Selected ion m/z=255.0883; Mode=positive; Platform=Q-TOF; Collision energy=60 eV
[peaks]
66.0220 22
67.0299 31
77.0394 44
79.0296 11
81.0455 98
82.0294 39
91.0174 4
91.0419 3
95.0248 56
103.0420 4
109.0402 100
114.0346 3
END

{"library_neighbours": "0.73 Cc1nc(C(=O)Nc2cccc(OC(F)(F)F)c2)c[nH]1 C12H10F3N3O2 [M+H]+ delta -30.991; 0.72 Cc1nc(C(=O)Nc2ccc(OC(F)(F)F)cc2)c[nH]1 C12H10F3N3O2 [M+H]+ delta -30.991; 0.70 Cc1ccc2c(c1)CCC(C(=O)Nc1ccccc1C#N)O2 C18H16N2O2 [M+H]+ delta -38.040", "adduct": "[M+H]+", "formula": "C13H10N4O2", "smiles": "COc1cncc(-c2nc(-c3ccccc3)no2)n1"}
